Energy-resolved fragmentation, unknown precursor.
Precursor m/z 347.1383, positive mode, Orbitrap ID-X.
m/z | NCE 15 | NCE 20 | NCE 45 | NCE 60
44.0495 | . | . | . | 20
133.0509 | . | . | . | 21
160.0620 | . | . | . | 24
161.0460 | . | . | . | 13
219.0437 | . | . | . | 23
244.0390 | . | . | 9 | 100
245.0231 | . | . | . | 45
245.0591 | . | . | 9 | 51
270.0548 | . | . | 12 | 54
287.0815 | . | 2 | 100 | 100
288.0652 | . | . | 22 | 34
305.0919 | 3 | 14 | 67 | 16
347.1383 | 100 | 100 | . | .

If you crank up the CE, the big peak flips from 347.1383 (C16H20ClN6O+) to 287.0815 (C13H12ClN6+).
1. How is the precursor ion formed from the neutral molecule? [M+H]+
2. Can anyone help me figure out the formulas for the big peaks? 305.0919 C13H14ClN6O+; 288.0652 C13H11ClN5O+; 287.0815 C13H12ClN6+; 270.0548 C13H9ClN5+; 244.0390 C11H7ClN5+; 161.0460 C7H5N4O+; 160.0620 C7H6N5+; 44.0495 C2H6N+
3. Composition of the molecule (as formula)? C16H19ClN6O
4. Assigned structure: CC(C)n1cnc2c(Nc3cccc(Cl)c3)nc(NCCO)nc21
